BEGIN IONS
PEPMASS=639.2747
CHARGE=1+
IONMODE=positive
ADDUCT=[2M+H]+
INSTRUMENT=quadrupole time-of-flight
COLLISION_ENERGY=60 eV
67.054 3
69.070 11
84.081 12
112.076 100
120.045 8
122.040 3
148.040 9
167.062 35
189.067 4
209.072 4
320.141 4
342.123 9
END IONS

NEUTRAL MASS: 319.1332
FORMULA: C16H18FN3O3
FRAGMENTS: 209.072 C10H10FN2O2+; 148.040 C8H6NO2+; 120.045 C7H6NO+; 112.076 C6H10NO+; 84.081 C5H10N+; 69.070 C5H9+; 67.054 C5H7+
SMILES: O=C1CCCCC(Cc2nc(COc3ccccc3F)no2)N1
